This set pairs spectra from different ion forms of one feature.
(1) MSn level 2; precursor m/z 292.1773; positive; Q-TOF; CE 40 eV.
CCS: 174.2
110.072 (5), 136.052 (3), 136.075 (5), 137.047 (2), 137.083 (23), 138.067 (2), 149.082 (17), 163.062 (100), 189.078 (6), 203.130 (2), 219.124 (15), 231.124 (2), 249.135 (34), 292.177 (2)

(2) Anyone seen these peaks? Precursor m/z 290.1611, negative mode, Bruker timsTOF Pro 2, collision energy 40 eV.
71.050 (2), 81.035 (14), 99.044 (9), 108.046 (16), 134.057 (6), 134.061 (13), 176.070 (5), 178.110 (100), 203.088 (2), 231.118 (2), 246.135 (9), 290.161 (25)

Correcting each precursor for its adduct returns 291.1700 from 292.1773 as [M+H]+, 291.1684 from 290.1611 as [M-H]-.
formula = C14H21N5O2
fragments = from the [M+H]+ precursor, 249.135 C12H17N4O2+, 219.124 C11H15N4O+, 163.062 C7H7N4O+, 149.082 C7H9N4+, 137.083 C6H9N4+
smiles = CC1CC(C(=O)Nc2cnc(N3CCNCC3)nc2)CO1
